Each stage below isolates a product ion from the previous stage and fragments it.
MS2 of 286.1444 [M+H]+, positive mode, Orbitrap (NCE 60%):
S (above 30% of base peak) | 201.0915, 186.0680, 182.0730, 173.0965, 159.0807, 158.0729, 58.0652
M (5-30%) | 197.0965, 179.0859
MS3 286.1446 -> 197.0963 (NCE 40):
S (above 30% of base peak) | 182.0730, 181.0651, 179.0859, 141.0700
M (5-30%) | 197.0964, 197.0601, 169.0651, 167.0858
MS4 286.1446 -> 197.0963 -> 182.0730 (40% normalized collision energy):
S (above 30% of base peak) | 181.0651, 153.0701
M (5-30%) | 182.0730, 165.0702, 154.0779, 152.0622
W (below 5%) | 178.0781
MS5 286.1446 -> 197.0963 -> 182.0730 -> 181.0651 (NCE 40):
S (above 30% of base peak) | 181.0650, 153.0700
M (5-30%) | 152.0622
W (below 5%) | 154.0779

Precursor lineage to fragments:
C17H20NO3+ -(C3H7NO2)-> C14H13O+ -(CH3)-> C13H10O+ -(H)-> C13H9O+
1. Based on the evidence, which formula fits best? C17H19NO3
2. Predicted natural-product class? Alkaloids > Tyrosine alkaloids > Amarylidaceae alkaloids
3. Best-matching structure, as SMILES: COc1ccc2c3c1OC1CC(=O)C=CC31CCN(C)C2
4. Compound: Galanthaminone
5. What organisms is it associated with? Ungernia victoris, Leucojum aestivum, Galanthus elwesii, Ungernia sewerzowii, among others
